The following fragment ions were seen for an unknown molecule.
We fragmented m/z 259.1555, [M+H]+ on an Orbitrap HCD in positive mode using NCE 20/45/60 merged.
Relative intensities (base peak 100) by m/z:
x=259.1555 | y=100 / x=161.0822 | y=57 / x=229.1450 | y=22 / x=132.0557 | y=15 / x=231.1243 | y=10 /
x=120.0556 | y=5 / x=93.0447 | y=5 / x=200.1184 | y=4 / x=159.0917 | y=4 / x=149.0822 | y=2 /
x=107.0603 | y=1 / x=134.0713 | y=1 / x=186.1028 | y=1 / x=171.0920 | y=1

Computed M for [M+H]+: 259.1555 - 1.0073 = 258.1482
Tolerance 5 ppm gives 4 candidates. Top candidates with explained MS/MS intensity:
C6H20ClFN8 -0.5 ppm, 7%
C14H18N4O +0.6 ppm, 100%
C14H26S2 +2.4 ppm, 7%
Checked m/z 161.0822 again - fits C8H9N4+ under C14H18N4O, nothing fits under C14H26S2.
Assigned: C14H18N4O; ppm error +0.6; rings + double bonds 8.
Fragment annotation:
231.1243 C12H15N4O+, loss of ethylene (C2H4)
229.1450 C13H17N4+, loss of formaldehyde (CH2O)
161.0822 C8H9N4+, loss of C6H10O
132.0557 C7H6N3+, loss of C7H13NO
120.0556 C6H6N3+, loss of C8H13NO
Substructures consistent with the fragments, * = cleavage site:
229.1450 *CC1(*)CCN(c2nc(C)nc3[nH]ccc23)CC1
132.0557 *c1nc(C)nc2[nH]ccc12
120.0556 *c1nc(*)c2cc[nH]c2n1
Record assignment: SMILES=Cc1nc(N2CCC3(CCO3)CC2)c2cc[nH]c2n1; formula=C14H18N4O
